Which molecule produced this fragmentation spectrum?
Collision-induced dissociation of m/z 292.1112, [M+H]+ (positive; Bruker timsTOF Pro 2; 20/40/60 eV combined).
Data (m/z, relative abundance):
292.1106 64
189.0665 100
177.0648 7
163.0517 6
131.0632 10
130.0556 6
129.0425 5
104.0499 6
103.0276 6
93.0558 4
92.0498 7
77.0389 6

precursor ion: C14H18N3O2S+
fragments: 189.0665 C10H9N2O2+, 177.0648 C9H9N2O2+, 129.0425 C8H5N2+
formula: C14H17N3O2S
rdbe: 8
smiles: COC(=O)c1cccn2cc(CN3CCSCC3)nc12
